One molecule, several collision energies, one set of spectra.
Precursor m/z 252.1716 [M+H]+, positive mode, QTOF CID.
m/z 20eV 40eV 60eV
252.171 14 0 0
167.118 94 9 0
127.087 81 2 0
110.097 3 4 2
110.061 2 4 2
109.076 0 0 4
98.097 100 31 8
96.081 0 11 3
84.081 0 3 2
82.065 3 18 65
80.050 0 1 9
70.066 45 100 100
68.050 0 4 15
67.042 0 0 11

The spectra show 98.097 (C6H12N+) as the strongest signal at low energy, with 70.066 (C4H8N+) taking its place at high energy.
Fragments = 167.118 C9H15N2O+, 127.087 C6H11N2O+, 98.097 C6H12N+, 96.081 C6H10N+, 82.065 C5H8N+, 70.066 C4H8N+, 68.050 C4H6N+, 67.042 C4H5N+
Formula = C13H21N3O2
Smiles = N(C(=O)CN(CC(=O)NC1CC1)C1CC1)C1CC1
